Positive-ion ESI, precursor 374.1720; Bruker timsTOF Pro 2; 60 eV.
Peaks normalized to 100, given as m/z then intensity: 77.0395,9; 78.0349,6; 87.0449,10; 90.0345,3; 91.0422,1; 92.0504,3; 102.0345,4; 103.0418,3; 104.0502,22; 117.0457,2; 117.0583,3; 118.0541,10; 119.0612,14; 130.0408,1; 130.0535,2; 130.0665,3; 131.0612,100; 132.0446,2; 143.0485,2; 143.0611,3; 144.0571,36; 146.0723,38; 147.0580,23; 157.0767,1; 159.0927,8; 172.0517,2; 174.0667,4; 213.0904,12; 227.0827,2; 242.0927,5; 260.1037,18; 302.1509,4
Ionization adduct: [M+H]+
Formula: C19H23N3O5
Main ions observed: 147.0580 C8H7N2O+; 146.0723 C8H8N3+; 144.0571 C8H6N3+
Anything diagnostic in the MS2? 77.0395 = phenyl
Molecular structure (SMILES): CC(C)OC1(c2nc(-c3ccc(N4CCCOC4=O)cc3)no2)CCOC1
